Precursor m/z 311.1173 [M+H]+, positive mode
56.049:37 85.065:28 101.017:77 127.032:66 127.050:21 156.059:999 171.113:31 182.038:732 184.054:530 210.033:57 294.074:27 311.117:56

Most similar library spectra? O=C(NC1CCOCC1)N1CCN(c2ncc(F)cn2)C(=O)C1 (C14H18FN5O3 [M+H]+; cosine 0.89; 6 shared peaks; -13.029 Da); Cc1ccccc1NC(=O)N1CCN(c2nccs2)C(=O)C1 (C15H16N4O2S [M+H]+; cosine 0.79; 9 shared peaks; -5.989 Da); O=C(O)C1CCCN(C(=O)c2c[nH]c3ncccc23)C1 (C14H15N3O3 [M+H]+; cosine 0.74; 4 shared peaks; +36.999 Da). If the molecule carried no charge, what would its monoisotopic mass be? 310.1100. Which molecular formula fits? C13H18N4O3S. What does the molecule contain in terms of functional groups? lactam; urea; piperazine; thiazole. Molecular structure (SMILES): O=C(NC1CCOCC1)N1CCN(c2nccs2)C(=O)C1. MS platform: Orbitrap ID-X. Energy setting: 30% (normalized).
